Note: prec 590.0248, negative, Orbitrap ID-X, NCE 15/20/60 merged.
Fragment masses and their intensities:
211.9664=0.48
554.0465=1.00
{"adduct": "[M+Cl]-", "formula": "C22H17Cl2F6N3O3", "fragments": "554.0465 C22H16Cl2F6N3O3-", "neutral_losses": "ClH (hydrogen chloride) to 554.0465", "groups": "amide, benzene ring, trifluoromethyl, aryl chloride", "smiles": "Cc1cc(C2=NOC(c3cc(Cl)cc(Cl)c3)(C(F)(F)F)C2)ccc1C(=O)NCC(=O)NCC(F)(F)F", "name": "Fluralaner"}
